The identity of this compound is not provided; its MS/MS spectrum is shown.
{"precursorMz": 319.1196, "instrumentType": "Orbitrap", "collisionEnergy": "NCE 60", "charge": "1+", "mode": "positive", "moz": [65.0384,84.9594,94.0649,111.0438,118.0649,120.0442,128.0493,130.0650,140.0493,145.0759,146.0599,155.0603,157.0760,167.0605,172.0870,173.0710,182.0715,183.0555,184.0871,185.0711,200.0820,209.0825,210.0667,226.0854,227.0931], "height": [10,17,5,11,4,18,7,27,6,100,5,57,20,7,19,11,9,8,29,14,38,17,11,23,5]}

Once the [M+H]+ adduct is accounted for, M = 319.1196 - 1.0073 = 318.1123 Da.
The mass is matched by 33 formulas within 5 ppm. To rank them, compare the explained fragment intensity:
C15H15FN4O3 -1.6 ppm, 96%
C9H16FN8O2P +1.7 ppm, 96%
C18H14N4O2 +2.0 ppm, 96%
Equal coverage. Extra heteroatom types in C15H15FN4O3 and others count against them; C18H14N4O2 stands (+2.0 ppm, RDBE 14).
The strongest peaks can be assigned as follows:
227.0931 C12H11N4O+, loss of C6H4O
210.0667 C12H8N3O+, loss of C6H7NO
209.0825 C12H9N4+, loss of C6H6O2
200.0820 C11H10N3O+, loss of C7H5NO
184.0871 C11H10N3+, loss of C7H5NO2
182.0715 C11H8N3+, loss of C7H7NO2
111.0438 C6H7O2+, loss of C12H8N4
94.0649 C6H8N+, loss of C12H7N3O2
65.0384 C5H5+, loss of C13H10N4O2
Substructure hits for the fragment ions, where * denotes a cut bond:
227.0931 *Oc1ncnc2[nH]c(-c3cccc(N)c3)cc12
209.0825 *c1ncnc2[nH]c(-c3cccc(N)c3)cc12
111.0438 *Oc1cccc(O)c1
94.0649 *c1cccc(N)c1
Is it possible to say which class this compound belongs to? Organoheterocyclic compounds > Pyrroles > Substituted pyrroles
ID: Nc1cccc(-c2cc3c(Oc4cccc(O)c4)ncnc3[nH]2)c1  FORMULA: C18H14N4O2
